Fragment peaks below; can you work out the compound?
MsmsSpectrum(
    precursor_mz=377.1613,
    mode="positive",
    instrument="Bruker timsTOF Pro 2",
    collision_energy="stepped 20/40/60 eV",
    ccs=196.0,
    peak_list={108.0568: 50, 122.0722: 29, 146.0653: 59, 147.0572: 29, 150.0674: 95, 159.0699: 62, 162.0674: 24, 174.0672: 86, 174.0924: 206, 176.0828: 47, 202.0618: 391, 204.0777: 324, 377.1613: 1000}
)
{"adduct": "[M+H]+", "precursor_ion": "C21H21N4O3+", "fragments": "204.0777 C10H10N3O2+, 202.0618 C10H8N3O2+, 176.0828 C9H10N3O+, 174.0924 C11H12NO+, 174.0672 C9H8N3O+, 159.0699 C10H9NO+", "formula": "C21H20N4O3", "rdbe": "14", "smiles": "Cn1cc(-n2cc(C(=O)N3Cc4ccc(O)cc4C4(CC4)C3)ccc2=O)cn1"}
